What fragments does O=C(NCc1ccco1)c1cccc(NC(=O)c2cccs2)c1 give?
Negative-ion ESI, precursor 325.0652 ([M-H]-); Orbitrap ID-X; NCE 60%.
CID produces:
241.0607 3 = C13H9N2O3-
161.0347 7 = C8H5N2O2-
118.0291 4 = C7H4NO-
92.0499 13 = C6H6N-
82.9954 100 = C4H3S-
56.9799 3
41.9980 40 = CNO-
